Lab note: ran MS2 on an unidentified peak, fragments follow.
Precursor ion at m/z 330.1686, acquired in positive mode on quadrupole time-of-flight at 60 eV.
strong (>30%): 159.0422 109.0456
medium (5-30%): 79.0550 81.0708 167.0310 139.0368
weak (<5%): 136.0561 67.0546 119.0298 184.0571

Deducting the [M+H]+ adduct from the precursor gives 330.1686 - 1.0073 = 329.1613 Da.
Mass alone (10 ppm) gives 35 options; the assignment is C17H22F3NO2, error +3.2 ppm, RDBE 6.
Peak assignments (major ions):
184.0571 C9H8F2NO+, loss of C8H15FO
159.0422 C8H6F3+, loss of C9H17NO2
81.0708 C6H9+, loss of C11H14F3NO2
67.0546 C5H7+, loss of C12H16F3NO2
For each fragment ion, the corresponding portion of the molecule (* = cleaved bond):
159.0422 *Cc1cccc(C(F)(F)F)c1
Assigned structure CC1CC(CCNC(=O)Cc2cccc(C(F)(F)F)c2)CCO1; molecular formula C17H22F3NO2.
